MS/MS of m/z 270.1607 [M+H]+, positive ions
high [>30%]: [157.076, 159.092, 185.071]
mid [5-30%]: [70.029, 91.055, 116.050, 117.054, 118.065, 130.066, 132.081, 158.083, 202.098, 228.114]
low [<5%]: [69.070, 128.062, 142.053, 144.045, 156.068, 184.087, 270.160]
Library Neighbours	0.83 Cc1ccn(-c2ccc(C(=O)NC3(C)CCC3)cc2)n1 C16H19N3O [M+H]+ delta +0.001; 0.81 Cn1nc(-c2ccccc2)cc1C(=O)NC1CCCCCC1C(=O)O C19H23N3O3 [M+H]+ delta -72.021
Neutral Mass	269.1528
Candidate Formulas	C16H19N3O (+2.3 ppm), C14H24NO2P (-3.9 ppm), C15H24ClNO (-4.5 ppm); 11 CHNOPSFCl formulas within 10 ppm
Formula	C16H19N3O
Fragments	228.114 C13H14N3O+, 185.071 C11H9N2O+, 159.092 C10H11N2+, 157.076 C10H9N2+, 116.050 C8H6N+
Rdbe	9
Smiles	Cc1ccn(-c2ccc(C(=O)NC3CC(C)C3)cc2)n1
Instrument	Bruker timsTOF Pro 2
Collision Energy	40 eV
Ccs	176.4
